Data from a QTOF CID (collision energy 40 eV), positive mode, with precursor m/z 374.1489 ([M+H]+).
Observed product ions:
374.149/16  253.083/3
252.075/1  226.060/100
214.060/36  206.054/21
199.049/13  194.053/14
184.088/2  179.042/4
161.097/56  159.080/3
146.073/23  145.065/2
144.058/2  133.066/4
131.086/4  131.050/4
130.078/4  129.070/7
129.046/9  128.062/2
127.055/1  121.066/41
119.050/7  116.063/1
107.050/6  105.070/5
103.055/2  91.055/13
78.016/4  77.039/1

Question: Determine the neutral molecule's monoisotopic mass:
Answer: 373.1402
Question: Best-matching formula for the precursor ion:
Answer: C20H19F3N3O+
Question: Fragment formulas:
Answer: 226.060 C10H7F3N3+, 214.060 C9H7F3N3+, 199.049 C9H6F3N2+, 161.097 C11H13O+, 121.066 C8H9O+
Question: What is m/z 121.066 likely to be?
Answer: C8H9O+
Question: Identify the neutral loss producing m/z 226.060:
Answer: C10H12O
Question: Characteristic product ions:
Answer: 121.066 = methoxybenzyl; 107.050 = hydroxybenzyl
Question: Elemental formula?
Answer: C20H18F3N3O
Question: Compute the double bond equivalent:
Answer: 12
Question: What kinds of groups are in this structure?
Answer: methoxy; aniline nitrogen; benzene ring; pyrimidine; trifluoromethyl
Question: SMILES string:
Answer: COc1ccc(CC2CN(c3nc(C(F)(F)F)nc4ccccc34)C2)cc1
Question: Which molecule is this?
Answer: 4-{3-[(4-methoxyphenyl)methyl]azetidin-1-yl}-2-(trifluoromethyl)quinazoline
